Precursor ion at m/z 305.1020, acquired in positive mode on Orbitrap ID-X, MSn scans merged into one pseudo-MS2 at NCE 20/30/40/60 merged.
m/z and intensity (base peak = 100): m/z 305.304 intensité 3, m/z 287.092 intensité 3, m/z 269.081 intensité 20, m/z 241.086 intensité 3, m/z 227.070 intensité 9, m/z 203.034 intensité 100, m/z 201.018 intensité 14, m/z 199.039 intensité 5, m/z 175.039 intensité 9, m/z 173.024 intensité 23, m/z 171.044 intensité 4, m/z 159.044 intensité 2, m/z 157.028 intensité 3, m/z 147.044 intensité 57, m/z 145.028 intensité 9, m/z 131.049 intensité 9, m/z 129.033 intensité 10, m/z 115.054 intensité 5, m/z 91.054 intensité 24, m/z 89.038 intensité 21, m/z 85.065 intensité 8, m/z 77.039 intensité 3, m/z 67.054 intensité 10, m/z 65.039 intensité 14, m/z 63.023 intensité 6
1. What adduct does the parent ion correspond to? [M+H]+
2. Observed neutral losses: H4O2 (two waters) to 269.081
3. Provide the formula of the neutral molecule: C16H16O6
4. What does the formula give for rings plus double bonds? 9
5. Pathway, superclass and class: Shikimates and Phenylpropanoids / Coumarins
6. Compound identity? Heraclenol
7. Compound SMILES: CC(C)(O)C(O)COc1c2occc2cc2ccc(=O)oc12
